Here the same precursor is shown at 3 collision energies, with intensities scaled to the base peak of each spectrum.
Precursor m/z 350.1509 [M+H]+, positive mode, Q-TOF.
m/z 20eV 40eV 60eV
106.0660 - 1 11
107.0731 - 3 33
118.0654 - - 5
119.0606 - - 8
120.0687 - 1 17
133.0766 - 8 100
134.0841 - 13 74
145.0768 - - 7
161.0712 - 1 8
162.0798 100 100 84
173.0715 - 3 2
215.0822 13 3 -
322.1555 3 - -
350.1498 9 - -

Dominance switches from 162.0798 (C9H10N2O+) to 133.0766 (C8H9N2+) across the collision energy range.
What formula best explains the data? C20H19N3O3. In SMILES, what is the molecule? Cc1ccc(N2C(=O)CC(Nc3ccc4c(c3)CCC(=O)N4)C2=O)cc1.
